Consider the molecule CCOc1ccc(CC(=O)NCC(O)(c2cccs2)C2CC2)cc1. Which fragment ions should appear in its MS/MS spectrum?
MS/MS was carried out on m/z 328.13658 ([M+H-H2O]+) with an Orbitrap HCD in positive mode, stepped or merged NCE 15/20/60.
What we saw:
97.01036/0.060 (C5H5S+) | 107.04886/0.344 (C7H7O+) | 115.05400/0.071 (C9H7+) | 134.01829/0.055 (C8H6S+) | 135.08030/0.095 (C9H11O+) | 149.04182/0.096 (C9H9S+) | 166.06851/1.000 (C9H12NS+) | 328.13666/0.085 (C19H22NO2S+)
